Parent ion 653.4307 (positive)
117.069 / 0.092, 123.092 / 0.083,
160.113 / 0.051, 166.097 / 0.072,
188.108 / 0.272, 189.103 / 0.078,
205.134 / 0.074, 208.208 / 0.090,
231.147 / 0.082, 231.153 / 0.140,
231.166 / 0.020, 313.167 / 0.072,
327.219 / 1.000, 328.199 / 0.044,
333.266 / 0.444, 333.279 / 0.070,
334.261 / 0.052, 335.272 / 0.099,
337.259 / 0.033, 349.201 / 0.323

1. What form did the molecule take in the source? [2M+H]+
2. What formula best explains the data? C19H26N4O
3. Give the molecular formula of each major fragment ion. 327.219 C19H27N4O+; 189.103 C11H13N2O+; 188.108 C12H14NO+; 123.092 C7H11N2+; 117.069 C9H9+
4. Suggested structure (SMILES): c1(C2CCN(C(=O)NC(C)c3cnn(C)c3C)C2C)ccccc1
5. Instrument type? Bruker timsTOF Pro 2
6. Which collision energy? 20/40/60 eV combined
7. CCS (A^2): 256.8
